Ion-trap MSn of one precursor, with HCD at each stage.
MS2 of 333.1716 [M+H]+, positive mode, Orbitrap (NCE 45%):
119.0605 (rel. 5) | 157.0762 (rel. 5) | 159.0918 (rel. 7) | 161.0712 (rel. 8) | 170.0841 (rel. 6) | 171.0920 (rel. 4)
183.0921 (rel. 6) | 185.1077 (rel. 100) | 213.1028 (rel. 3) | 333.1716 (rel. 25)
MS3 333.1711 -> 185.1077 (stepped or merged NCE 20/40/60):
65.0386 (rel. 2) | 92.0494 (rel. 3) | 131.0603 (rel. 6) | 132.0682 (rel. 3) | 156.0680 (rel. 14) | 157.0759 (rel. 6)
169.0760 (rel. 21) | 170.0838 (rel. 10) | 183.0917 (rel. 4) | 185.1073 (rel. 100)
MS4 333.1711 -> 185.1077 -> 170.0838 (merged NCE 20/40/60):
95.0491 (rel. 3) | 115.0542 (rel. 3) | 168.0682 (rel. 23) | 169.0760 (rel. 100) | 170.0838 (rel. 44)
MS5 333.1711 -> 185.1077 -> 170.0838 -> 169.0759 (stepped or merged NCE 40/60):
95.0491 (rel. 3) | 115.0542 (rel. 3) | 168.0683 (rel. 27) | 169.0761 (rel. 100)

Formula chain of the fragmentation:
C20H21N4O+ -(C8H8N2O)-> C12H13N2+ -(CH3)-> C11H10N2+ -(H)-> C11H9N2+
{"formula": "C20H20N4O", "smiles": "Cc1ccc2oc(N3CCC(c4nc5ccccc5[nH]4)CC3)nc2c1"}
